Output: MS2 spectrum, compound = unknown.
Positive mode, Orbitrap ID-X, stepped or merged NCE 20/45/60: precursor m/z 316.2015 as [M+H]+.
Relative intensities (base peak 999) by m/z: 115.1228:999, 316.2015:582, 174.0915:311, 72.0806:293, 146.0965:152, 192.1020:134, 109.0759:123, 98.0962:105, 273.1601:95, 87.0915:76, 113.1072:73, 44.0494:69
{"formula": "C18H25N3O2", "smiles": "c1(N2CCCC2=O)cccc(CC(=O)N2CCN(CC)CC2)c1"}
